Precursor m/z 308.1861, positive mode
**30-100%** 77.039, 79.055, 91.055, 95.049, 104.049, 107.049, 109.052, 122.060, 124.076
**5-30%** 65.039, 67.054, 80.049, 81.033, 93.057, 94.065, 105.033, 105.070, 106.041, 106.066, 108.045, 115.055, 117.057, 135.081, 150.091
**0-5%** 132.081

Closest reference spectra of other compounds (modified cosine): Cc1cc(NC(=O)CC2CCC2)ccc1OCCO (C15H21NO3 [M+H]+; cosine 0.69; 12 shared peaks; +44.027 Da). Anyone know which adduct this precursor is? [M+H]+. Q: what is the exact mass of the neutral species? 307.1784. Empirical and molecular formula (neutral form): C17H25NO4. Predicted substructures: carboxylic acid; amide; benzene ring. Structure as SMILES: C(=O)(CC(CC)(CC)C(=O)O)Nc1ccc(C)c(OCC)c1. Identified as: 3-[(3-ethoxy-4-methylphenyl)carbamoyl]-2,2-diethylpropanoic acid. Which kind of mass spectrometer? Bruker timsTOF Pro 2. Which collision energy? 60 eV. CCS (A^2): 179.2.
